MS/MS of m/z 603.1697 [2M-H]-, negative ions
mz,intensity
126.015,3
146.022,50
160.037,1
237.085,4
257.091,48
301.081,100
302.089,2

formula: C13H13F3N2O3
groups: carboxylic acid, amide, pyridine, pyrrolidine, trifluoromethyl
smiles: O=C(O)CC1CCCN1C(=O)c1ncccc1C(F)(F)F
name: 2-{1-[3-(trifluoromethyl)pyridine-2-carbonyl]pyrrolidin-2-yl}acetic acid
instrument: Bruker timsTOF Pro 2
collision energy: stepped 20/40/60 eV
ccs: 220.6
